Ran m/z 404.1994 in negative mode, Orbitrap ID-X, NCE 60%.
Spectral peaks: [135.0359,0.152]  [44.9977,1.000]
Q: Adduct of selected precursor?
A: [M+HCOO]-
Q: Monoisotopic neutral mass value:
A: 359.2009
Q: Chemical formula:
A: C20H26FN3O2
Q: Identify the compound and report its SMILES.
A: COC1CCCC1CNC(=O)C1CCN(c2ccc(C#N)cc2F)CC1
